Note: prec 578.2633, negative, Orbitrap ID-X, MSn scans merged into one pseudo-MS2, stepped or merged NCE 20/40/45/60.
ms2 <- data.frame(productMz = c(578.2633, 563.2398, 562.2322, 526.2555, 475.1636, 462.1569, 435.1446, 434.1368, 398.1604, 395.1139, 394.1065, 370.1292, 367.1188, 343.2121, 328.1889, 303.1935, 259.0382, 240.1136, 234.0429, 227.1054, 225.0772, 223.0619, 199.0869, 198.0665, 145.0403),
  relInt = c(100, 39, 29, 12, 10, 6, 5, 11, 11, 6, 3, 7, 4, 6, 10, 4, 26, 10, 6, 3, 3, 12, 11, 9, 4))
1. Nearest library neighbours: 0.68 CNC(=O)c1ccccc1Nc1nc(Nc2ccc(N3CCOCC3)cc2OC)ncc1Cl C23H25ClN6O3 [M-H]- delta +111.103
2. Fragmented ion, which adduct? [M-H]-
3. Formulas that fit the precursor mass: C25H40F3N5O5S (+0.6 ppm), C34H40F2NO3P (-1.4 ppm), C28H34FN9O4 (-2.1 ppm), C22H39ClF5N7O3 (-3.0 ppm), C30H38ClN7O3 (-3.3 ppm); 187 CHNOPSFCl formulas within 5 ppm
4. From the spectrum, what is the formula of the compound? C30H38ClN7O3
5. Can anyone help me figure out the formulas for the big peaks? 563.2398 C29H34ClN7O3-, 562.2322 C29H33ClN7O3-, 526.2555 C29H32N7O3-, 398.1604 C23H20N5O2-, 223.0619 C12H7N4O-
6. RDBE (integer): 15
7. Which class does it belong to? Benzenoids > Benzene and substituted derivatives
8. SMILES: CNC(=O)c1ccccc1Nc1nc(Nc2ccc3c(c2OC)CCCC(N2CCN(CCO)CC2)C3)ncc1Cl
